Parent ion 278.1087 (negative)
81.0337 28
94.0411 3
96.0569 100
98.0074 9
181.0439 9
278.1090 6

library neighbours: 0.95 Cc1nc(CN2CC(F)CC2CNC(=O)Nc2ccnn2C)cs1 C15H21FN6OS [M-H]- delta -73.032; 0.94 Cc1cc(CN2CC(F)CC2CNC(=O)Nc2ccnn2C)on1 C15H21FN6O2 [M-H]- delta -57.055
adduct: [M-H]-
candidate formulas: C6H16F3N5O4 (+1.9 ppm), C12H17N5OS (+2.1 ppm), C11H22ClN3OS (-4.4 ppm), C11H21NO5S (+6.9 ppm); 21 CHNOPSFCl formulas within 10 ppm
formula: C12H17N5OS
groups: urea; pyrazole; thiazole
smiles: CCC(NC(=O)Nc1ccnn1C)c1nc(C)cs1
name: 1-[1-(4-methyl-1,3-thiazol-2-yl)propyl]-3-(1-methyl-1H-pyrazol-5-yl)urea
instrument: Bruker timsTOF Pro 2
collision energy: 20/40/60 eV combined
ccs: 172.1
